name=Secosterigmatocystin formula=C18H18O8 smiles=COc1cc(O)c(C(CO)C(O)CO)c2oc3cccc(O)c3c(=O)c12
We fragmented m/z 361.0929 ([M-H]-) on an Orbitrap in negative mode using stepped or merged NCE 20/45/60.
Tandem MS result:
 Product m/z    Rel. Int.
    228.0418         0.30
    240.0416         0.26
    242.0573         0.05
    255.0285         0.20
    256.0365         0.16
    267.0284         0.21
    268.0364         0.13
    269.0441         0.08
    270.0521         0.07
    271.0600         0.10
    280.0364         0.06
    283.0599         0.34
    301.0701         0.07
    313.0701         0.15
    343.0800         0.06
    361.0905         1.00
